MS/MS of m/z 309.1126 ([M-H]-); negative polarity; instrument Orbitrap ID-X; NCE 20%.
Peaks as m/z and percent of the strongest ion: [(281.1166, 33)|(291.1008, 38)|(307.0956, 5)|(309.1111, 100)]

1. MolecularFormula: C19H18O4
2. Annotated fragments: 291.1008 C19H15O3-; 281.1166 C18H17O3-
3. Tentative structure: CC1Cc2ccc3c(c2C(O)C1)C(=O)c1cccc(O)c1C3O
4. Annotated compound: 1,7,8-trihydroxy-3-methyl-2,3,4,7-tetrahydro-1H-benzo[a]anthracen-12-one
